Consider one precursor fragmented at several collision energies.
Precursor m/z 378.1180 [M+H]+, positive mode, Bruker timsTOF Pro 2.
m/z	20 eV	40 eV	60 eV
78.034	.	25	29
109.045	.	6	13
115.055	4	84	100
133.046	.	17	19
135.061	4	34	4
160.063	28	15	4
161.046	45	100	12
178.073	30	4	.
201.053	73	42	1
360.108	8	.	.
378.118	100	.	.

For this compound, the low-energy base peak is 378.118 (C17H15F3N5O2+) and the high-energy base peak is 115.055 (C9H7+).
{"formula": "C17H14F3N5O2", "smiles": "Cn1nnc2c(C(=O)NC3(c4ccc(OC(F)(F)F)cc4)CC3)ccnc21"}
